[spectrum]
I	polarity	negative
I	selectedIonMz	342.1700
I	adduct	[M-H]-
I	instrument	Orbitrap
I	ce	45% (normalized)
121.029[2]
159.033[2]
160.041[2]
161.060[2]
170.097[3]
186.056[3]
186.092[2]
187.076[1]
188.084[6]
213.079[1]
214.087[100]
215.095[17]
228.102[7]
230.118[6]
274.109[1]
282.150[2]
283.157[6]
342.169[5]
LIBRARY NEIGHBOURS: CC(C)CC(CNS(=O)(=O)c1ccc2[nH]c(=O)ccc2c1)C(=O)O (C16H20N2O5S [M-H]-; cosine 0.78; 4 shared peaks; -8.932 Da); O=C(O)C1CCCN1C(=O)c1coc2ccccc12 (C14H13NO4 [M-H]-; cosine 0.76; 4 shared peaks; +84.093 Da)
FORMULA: C20H25NO4
CLASS: Phenol ethers / Anisoles
SMILES: C(=O)(O)C1CCC(C#N)(c2ccc(OC)c(OC3CCCC3)c2)CC1
NAME: Cilomilast
